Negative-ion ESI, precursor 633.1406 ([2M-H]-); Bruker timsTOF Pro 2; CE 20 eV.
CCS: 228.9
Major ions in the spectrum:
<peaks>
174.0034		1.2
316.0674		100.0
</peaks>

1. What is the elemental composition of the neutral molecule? C13H16FNO5S
2. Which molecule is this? 4-[(4-fluorobenzenesulfonamido)methyl]oxane-4-carboxylic acid
3. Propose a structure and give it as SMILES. O=C(O)C1(CNS(=O)(=O)c2ccc(F)cc2)CCOCC1
